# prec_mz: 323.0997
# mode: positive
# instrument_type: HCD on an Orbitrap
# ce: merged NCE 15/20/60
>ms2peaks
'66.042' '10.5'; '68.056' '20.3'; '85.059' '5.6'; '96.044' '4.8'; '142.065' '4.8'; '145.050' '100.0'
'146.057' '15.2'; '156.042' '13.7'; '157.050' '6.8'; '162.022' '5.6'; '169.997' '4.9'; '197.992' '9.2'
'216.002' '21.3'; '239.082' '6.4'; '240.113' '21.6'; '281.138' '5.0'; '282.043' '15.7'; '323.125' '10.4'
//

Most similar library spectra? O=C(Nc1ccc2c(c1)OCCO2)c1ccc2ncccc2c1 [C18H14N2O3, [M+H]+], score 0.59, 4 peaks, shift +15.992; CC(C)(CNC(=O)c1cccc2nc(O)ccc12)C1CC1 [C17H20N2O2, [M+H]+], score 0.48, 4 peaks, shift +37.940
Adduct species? [M+Na]+
What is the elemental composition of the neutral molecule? C16H16N2O4
In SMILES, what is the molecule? c1cc(C=NOC(=O)Nc2ccccc2OC)ccc1OC
